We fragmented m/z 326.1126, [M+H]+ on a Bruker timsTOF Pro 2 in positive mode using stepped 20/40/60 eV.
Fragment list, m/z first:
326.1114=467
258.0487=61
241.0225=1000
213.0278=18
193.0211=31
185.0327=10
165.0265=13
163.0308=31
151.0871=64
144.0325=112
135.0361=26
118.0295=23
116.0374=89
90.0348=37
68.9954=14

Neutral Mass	325.1038
Precursor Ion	C15H15F3N3O2+
Fragments	258.0487 C10H7F3N3O2+; 241.0225 C10H4F3N2O2+; 193.0211 C9H3F2N2O+; 116.0374 C7H4N2+
Formula	C15H14F3N3O2
Rdbe	9
Groups	amide; benzene ring; trifluoromethyl
Smiles	CC1(CNC(=O)c2cccc(-c3noc(C(F)(F)F)n3)c2)CC1
